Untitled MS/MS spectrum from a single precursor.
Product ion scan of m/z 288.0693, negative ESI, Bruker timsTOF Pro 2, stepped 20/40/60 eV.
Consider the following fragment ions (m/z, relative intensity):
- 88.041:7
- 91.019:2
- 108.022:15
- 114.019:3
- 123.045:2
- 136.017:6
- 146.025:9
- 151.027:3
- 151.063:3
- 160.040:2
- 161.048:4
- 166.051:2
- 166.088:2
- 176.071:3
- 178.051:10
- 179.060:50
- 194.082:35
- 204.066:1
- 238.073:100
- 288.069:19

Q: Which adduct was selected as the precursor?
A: [M-H]-
Q: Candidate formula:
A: C12H13F2NO5
Q: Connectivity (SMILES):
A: COc1cccc(C(=O)NC(C)C(=O)O)c1OC(F)F
